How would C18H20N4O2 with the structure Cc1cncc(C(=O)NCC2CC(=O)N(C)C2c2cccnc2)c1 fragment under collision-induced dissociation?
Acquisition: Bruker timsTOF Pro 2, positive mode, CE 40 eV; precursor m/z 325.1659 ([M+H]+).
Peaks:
**Major (>30%)** 92.050 [C6H6N+] / 120.045 [C7H6NO+]
**Moderate (5-30%)** 118.065 [C8H8N+] / 132.081 [C9H10N+] / 146.061 [C9H8NO+] / 149.072 [C8H9N2O+] / 177.103 [C10H13N2O+]
**Minor (<5%)** 117.058 [C8H7N+] / 119.073 [C8H9N+] / 130.066 [C9H8N+] / 158.060 [C10H8NO+]
Collision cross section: 185.1
